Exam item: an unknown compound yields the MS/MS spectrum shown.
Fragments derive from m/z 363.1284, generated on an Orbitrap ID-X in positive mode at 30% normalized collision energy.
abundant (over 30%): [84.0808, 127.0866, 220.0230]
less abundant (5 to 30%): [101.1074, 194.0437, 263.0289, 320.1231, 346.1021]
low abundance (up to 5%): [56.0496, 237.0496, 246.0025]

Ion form [M+H]+; neutral M computed as 363.1284 - 1.0073 = 362.1211.
Only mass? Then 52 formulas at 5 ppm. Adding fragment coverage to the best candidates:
C17H19FN4O2S -0.4 ppm, 100%
C11H18F4N4O5 -0.6 ppm, 100%
C9H21ClF2N8OS -1.2 ppm, 100%
C10H19N8O5P -1.3 ppm, 100%
C11H19ClN8O4 -1.8 ppm, 100%
Both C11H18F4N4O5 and C17H19FN4O2S rationalize the MS/MS pattern to the same extent, and the correct formula is C17H19FN4O2S (-0.4 ppm, RDBE 10).
Reading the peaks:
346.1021 C17H17FN3O2S+, loss of ammonia (H3N)
320.1231 C16H19FN3OS+, loss of isocyanic acid (CHNO)
263.0289 C12H8FN2O2S+, loss of C5H12N2
246.0025 C12H5FNO2S+, loss of C5H15N3
220.0230 C11H7FNOS+, loss of C6H13N3O
194.0437 C10H9FNS+, loss of C7H11N3O2
127.0866 C6H11N2O+, loss of C11H9FN2OS
101.1074 C5H13N2+, loss of C12H7FN2O2S
84.0808 C5H10N+, loss of C12H10FN3O2S; tetrahydropyridinium (piperidine type)
The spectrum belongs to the C17H19FN4O2S compound NC(=O)Nc1cc(-c2cccc(F)c2)sc1C(=O)NC1CCCNC1.
To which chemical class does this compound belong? Organoheterocyclic compounds > Thiophenes > Thiophene carboxylic acids and derivatives
